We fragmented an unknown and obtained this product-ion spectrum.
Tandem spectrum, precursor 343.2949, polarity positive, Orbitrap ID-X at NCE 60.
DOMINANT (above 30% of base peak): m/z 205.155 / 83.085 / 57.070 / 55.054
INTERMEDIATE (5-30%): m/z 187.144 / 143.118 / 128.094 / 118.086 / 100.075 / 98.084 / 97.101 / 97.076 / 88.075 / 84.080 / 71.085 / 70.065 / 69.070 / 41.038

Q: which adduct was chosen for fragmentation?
[M+H]+
Formula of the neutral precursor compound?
C19H38N2O3
Structure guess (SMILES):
CC(C)(C)C1CCC(OCC(O)CN2CCN(CCO)CC2)CC1
